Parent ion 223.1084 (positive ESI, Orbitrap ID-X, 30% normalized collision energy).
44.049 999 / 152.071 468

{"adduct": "[M+H]+", "formula": "C11H14N2O3", "fragments": "152.071 C8H10NO2+; 44.049 C2H6N+", "rdbe": "6", "groups": "amide; secondary amine; benzene ring", "smiles": "N(C)CC(=O)Nc1ccc2c(c1)OCCO2"}
